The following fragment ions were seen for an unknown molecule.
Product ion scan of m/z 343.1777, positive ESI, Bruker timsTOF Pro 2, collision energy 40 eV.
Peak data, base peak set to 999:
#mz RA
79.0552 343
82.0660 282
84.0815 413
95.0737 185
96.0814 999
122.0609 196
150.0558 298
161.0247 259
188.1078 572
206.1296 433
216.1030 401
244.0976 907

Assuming [M+H]+, what neutral mass results? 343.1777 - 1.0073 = 342.1704 Da.
Against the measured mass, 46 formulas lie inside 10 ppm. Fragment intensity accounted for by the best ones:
C9H27N8O2PS -3.2 ppm, 83%
C18H22N4O3 +3.6 ppm, 100%
C13H23ClN8O +6.1 ppm, 83%
C12H23N8O2P +6.6 ppm, 83%
C11H19FN10O2 +8.1 ppm, 100%
Candidate C18H22N4O3 preferred (+3.6 ppm, RDBE 10); candidates such as C11H19FN10O2 achieve the same coverage only with more heteroatom kinds.
The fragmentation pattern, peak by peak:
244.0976 C14H14NO3+, loss of C4H9N3
216.1030 C13H14NO2+, loss of C5H9N3O
206.1296 C11H16N3O+, loss of C7H7NO2
188.1078 C12H14NO+, loss of C6H9N3O2
96.0814 C6H10N+, loss of C12H13N3O3
84.0815 C5H10N+, loss of C13H13N3O3; tetrahydropyridinium (piperidine type)
79.0552 C6H7+, loss of C12H16N4O3
For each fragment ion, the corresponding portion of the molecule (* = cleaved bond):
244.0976 *C(=O)c1cccc(OCC(=O)N2CCCC(*)C2)c1
216.1030 *c1cccc(OCC(=O)N2CCCC(*)C2)c1
206.1296 *CC(=O)N1CCCC(n2cc(C)cn2)C1
84.0815 *C1CCCN(*)C1
ID: c1c(C)cnn1C1CCCN(C(=O)COc2cccc(C(N)=O)c2)C1  FORMULA: C18H22N4O3
The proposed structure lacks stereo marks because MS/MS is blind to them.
